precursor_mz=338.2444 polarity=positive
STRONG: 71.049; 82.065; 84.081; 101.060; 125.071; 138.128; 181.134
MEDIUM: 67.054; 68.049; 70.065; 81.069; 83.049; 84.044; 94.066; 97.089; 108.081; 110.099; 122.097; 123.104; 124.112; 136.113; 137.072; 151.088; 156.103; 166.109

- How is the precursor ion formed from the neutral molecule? [M+H]+
- Neutral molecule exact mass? 337.2365
- Provide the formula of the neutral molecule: C18H31N3O3
- What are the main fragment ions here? 138.128 C9H16N+, 125.071 C6H9N2O+, 82.065 C5H8N+
- Identify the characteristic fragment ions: 84.081 = tetrahydropyridinium (piperidine type)
- Ring/double-bond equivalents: 5
- Structure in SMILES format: C=C(C)CN1CCC(NC(=O)N2CC(C)OC3(CCOC3)C2)CC1
- Compound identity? 7-methyl-N-[1-(2-methylprop-2-en-1-yl)piperidin-4-yl]-2,6-dioxa-9-azaspiro[4.5]decane-9-carboxamide
- MS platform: Bruker timsTOF Pro 2
- Energy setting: 60 eV
- CCS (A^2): 184.7
